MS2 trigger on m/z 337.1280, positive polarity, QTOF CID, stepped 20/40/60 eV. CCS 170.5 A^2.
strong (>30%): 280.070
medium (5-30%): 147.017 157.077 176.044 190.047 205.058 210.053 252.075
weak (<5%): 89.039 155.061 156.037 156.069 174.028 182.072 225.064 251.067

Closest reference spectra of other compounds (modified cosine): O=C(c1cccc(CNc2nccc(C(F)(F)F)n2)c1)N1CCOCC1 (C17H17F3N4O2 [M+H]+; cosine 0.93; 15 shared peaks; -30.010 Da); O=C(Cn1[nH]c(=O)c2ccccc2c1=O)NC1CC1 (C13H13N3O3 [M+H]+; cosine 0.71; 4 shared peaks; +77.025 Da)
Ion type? [M+H]+
Formula: C16H15F3N4O
Annotated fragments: 280.070 C13H9F3N3O+; 252.075 C12H9F3N3+; 176.044 C6H5F3N3+; 174.028 C6H3F3N3+; 147.017 C5H2F3N2+
Deduced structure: O=C(NC1CC1)c1cccc(CNc2nccc(C(F)(F)F)n2)c1
Compound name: N-cyclopropyl-3-({[4-(trifluoromethyl)pyrimidin-2-yl]amino}methyl)benzamide
